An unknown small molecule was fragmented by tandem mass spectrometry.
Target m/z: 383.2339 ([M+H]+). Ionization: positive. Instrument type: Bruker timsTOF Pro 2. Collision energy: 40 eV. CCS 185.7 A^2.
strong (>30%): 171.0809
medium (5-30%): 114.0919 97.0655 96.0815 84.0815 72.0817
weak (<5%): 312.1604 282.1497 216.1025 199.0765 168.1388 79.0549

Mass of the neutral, [M+H]+ basis: 383.2339 - 1.0073 = 382.2266 Da
For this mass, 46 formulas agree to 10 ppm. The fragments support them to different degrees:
C16H30N8OS +0.8 ppm, 100%
C23H30N2O3 +2.6 ppm, 100%
C13H28F2N8O3 +3.6 ppm, 97%
C17H31N6O2P +5.3 ppm, 97%
Coverage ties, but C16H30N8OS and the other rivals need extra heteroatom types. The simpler C23H30N2O3 is right (+2.6 ppm; RDBE 10).
Product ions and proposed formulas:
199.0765 C13H11O2+, loss of C10H20N2O
171.0809 C12H11O+, loss of C11H20N2O2
114.0919 C6H12NO+, loss of C17H19NO2
97.0655 C6H9O+, loss of C17H22N2O2
96.0815 C6H10N+, loss of C17H21NO3
84.0815 C5H10N+, loss of C18H21NO3
72.0817 C4H10N+, loss of C19H21NO3
Name: 2-(7-methoxynaphthalen-1-yl)-N-{[4-(pyrrolidin-1-yl)oxan-4-yl]methyl}acetamide; Formula: C23H30N2O3; SMILES: COc1ccc2cccc(CC(=O)NCC3(N4CCCC4)CCOCC3)c2c1
